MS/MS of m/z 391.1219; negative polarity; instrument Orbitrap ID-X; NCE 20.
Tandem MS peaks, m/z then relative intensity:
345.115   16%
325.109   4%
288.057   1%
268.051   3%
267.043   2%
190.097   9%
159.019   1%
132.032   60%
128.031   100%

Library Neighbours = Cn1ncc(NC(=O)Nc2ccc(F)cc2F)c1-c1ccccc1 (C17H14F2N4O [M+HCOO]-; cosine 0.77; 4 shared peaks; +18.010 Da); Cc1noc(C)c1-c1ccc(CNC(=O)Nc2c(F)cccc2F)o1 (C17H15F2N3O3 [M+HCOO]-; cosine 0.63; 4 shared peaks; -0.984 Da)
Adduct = [M+HCOO]-
Formula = C17H16F2N4O2
Smiles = CN(C)Cc1noc2ccc(NC(=O)Nc3c(F)cccc3F)cc12
